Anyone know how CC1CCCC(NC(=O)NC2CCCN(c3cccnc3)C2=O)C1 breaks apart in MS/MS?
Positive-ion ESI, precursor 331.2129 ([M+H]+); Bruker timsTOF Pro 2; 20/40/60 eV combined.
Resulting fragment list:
{331.2139 ... 56 C18H27N4O2+ | 218.0933 ... 35 C11H12N3O2+ | 192.1142 ... 100 C10H14N3O+ | 174.1034 ... 14 C10H12N3+ | 164.1192 ... 16 C9H14N3+ | 147.0926 ... 53 C9H11N2+ | 95.0618 ... 10 C5H7N2+}
